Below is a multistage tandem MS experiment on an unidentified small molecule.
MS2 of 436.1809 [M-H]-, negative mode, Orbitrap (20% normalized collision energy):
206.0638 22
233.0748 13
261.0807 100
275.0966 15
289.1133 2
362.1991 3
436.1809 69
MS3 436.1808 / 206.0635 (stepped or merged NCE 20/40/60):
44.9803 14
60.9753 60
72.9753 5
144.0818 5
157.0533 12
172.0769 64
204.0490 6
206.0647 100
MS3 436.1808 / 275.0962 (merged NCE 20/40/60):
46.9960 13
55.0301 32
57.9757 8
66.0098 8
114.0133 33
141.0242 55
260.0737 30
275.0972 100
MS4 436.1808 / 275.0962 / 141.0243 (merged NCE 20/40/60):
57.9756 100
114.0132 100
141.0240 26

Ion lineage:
C23H26N5O2S-, minus C12H14N4O gives C11H12NOS-
C23H26N5O2S-, minus C10H11NO gives C13H15N4OS-, minus C9H10O gives C4H5N4S-
FORMULA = C23H27N5O2S
SMILES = CCc1cccc(C)c1NC(=O)CSc1nnc(CNC(=O)c2cccc(C)c2)n1C
